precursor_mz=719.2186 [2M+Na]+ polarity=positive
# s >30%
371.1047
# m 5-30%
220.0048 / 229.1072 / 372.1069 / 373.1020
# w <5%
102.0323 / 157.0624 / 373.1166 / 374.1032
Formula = C17H20N2O4S
Smiles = c1ccc(S(=O)(=O)C(C)C(=O)NCCc2ccc(OC)cc2)nc1
Instrument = Bruker timsTOF Pro 2
Collision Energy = 60 eV
Ccs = 259.9
